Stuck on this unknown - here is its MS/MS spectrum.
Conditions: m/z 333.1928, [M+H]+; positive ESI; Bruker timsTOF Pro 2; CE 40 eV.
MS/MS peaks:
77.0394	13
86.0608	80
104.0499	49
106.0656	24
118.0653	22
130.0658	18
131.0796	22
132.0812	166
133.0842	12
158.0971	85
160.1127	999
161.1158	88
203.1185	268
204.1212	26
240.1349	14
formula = C17H24N4O3
smiles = NC(=O)C1CN(C(=O)NC2CCCN(c3ccccc3)C2)CCO1
